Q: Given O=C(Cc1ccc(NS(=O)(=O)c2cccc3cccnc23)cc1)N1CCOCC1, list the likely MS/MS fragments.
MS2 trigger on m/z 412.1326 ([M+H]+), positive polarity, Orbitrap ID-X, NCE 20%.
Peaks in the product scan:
 m/z (Th) Rel. Int.
 106.0650         7
 203.1178         3
 220.1207         9
 412.1322       100
